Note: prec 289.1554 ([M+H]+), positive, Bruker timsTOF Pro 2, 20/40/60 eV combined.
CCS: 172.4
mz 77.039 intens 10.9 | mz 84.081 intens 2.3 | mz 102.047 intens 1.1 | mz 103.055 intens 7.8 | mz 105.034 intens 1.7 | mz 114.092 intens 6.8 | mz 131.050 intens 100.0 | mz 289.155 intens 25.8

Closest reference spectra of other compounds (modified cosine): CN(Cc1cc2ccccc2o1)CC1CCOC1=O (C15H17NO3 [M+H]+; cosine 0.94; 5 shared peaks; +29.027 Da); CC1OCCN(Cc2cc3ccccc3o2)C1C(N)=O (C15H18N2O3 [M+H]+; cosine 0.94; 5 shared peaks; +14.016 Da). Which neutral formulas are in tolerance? C8H22ClFN6O2 (+1.5 ppm), C16H20N2O3 (+2.5 ppm), C14H25O4P (-3.2 ppm), C11H21ClN6O (+5.5 ppm); 20 CHNOPSFCl formulas within 10 ppm. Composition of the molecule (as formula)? C16H20N2O3. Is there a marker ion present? 77.039 = phenyl. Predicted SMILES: CCN1CCOC(C(=O)NCc2cc3ccccc3o2)C1. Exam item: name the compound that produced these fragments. N-[(1-benzofuran-2-yl)methyl]-4-ethylmorpholine-2-carboxamide.
